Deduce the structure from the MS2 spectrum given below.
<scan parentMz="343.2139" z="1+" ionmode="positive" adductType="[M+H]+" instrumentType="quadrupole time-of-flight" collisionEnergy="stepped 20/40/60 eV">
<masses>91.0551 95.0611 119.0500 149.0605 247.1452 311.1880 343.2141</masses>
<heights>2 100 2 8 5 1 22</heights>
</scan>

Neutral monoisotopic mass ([M+H]+): 343.2139 - 1.0073 = 342.2066 Da
10 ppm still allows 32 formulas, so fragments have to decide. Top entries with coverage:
C16H27FN4O3 -0.3 ppm, 100%
C12H26N10S +1.1 ppm, 99%
C17H31N2O3P -1.8 ppm, 100%
C19H26N4O2 +3.1 ppm, 100%
C14H27ClN8 +5.6 ppm, 99%
C16H27FN4O3 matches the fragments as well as C19H26N4O2; still, the formula is C19H26N4O2 (+3.1 ppm, RDBE 9).
Fragment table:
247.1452 C14H19N2O2+, loss of C5H8N2
149.0605 C9H9O2+, loss of C10H18N4
95.0611 C5H7N2+, loss of C14H20N2O2
Fragmentation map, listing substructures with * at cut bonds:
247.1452 *N1CCCN(C(=O)c2ccccc2COC)CC1
149.0605 *C(=O)c1ccccc1COC
95.0611 *Cc1cnn(C)c1
Annotation: COCc1ccccc1C(=O)N1CCCN(Cc2cnn(C)c2)CC1, C19H26N4O2
